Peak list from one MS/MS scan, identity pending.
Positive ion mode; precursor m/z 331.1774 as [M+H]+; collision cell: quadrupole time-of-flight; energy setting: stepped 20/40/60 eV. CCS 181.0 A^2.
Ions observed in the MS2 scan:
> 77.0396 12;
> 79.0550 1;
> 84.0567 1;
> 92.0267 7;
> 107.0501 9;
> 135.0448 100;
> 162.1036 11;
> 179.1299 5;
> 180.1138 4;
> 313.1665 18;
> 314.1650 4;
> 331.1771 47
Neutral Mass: 330.1692
Precursor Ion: C17H23N4O3+
Neutral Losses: H2O (water) to 313.1665
Diagnostic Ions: 135.0448 = methylenedioxybenzyl or methoxybenzoyl, 77.0396 = phenyl
Formula: C17H22N4O3
Smiles: COc1ccc(C(=O)NCC2CC(c3nncn3C)CC2O)cc1
